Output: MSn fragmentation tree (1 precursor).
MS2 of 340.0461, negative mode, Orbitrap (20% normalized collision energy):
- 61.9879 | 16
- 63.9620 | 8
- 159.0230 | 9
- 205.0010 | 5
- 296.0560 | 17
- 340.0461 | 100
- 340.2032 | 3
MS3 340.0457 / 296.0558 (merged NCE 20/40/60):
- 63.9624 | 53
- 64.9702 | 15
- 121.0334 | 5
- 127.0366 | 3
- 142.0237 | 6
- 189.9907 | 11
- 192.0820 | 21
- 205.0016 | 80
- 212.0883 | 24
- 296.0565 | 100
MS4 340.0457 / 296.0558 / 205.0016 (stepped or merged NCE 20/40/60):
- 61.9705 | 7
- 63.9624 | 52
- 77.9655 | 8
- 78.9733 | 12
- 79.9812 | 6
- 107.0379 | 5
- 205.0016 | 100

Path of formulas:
C15H12F2NO4S-, minus CO2 gives C14H12F2NO2S-, minus C7H7 gives C7H5F2NO2S-
adduct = [M-H]-
formula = C15H13F2NO4S
smiles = O=C(O)c1cccc(CNS(=O)(=O)c2ccc(C(F)F)cc2)c1
